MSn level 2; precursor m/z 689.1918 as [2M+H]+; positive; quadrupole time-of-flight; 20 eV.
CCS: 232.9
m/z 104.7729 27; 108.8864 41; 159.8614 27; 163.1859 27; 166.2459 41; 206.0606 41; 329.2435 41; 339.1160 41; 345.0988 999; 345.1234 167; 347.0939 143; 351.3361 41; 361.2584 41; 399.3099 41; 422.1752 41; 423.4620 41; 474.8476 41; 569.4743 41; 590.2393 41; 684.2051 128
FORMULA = C18H17ClN2O3
SMILES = CN1CCN(C(=O)c2cccc3c2OCCO3)c2cc(Cl)ccc21
